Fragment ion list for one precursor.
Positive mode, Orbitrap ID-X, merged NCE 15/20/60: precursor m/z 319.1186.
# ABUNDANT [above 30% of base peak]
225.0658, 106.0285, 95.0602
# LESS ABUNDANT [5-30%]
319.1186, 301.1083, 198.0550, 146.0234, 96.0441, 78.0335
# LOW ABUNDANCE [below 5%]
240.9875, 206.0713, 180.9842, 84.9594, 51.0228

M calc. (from [M+H]+): 319.1186 - 1.0073 = 318.1113 Da
There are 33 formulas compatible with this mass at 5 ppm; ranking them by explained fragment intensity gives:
C9H16FN8O2P -1.5 ppm, 99%
C18H14N4O2 -1.1 ppm, 98%
C15H15FN4O3 -4.7 ppm, 97%
Candidate C18H14N4O2 preferred (-1.1 ppm, RDBE 14); candidates such as C9H16FN8O2P achieve the same coverage only with more heteroatom kinds.
Consistent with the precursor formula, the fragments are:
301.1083 C18H13N4O+, loss of water (H2O)
225.0658 C13H9N2O2+, loss of C5H6N2
146.0234 C8H4NO2+, loss of C10H11N3
106.0285 C6H4NO+, loss of C12H11N3O
95.0602 C5H7N2+, loss of C13H8N2O2
Annotated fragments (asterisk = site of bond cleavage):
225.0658 *C(=O)c1ccccc1NC(=O)c1cccnc1
146.0234 *C(=O)Nc1ccccc1C(*)=O
106.0285 *C(=O)c1cccnc1
95.0602 *Nc1ccccn1
Result: N-{2-[(2-pyridinylamino)carbonyl]phenyl}nicotinamide | C18H14N4O2 | O=C(Nc1ccccn1)c1ccccc1NC(=O)c1cccnc1
